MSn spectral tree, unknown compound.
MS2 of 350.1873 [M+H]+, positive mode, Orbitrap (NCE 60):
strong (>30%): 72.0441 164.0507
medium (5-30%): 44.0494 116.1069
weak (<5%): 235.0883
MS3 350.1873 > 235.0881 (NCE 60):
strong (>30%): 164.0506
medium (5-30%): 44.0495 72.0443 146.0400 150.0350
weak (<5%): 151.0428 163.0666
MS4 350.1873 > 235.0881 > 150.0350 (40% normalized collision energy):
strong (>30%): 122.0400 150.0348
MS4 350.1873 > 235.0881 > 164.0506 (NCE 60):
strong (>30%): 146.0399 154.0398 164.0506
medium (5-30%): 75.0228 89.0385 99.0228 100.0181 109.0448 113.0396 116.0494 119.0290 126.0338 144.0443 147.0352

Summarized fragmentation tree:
C18H25FN3O3+ -(C6H13NO)-> C12H12FN2O2+ -(C4H7NO)-> C8H5FNO+
C18H25FN3O3+ -(C6H13NO)-> C12H12FN2O2+ -(C3H5NO)-> C9H7FNO+
- Proposed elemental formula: C18H24FN3O3
- Best-matching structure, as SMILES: CC1(C)CN(CCNC(=O)C2CC(=O)Nc3cc(F)ccc32)CCO1
